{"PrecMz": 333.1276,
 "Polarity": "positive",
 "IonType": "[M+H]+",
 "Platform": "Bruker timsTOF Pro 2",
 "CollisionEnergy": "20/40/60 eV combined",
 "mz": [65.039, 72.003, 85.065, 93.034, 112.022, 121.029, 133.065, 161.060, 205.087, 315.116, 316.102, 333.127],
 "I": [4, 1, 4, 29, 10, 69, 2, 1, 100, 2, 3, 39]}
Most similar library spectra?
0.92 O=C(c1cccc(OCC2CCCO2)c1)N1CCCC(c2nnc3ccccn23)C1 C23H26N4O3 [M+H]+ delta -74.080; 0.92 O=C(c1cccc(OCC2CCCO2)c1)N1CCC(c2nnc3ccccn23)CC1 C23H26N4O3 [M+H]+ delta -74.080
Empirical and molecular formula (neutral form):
C17H20N2O3S
Key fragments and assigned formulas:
205.087 C12H13O3+, 121.029 C7H5O2+, 112.022 C5H6NS+, 93.034 C6H5O+, 65.039 C5H5+
Proper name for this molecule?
N-[(4-methyl-1,3-thiazol-2-yl)methyl]-3-[(oxolan-2-yl)methoxy]benzamide
Elucidated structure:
O=C(NCc1nc(C)cs1)c1cccc(OCC2CCCO2)c1
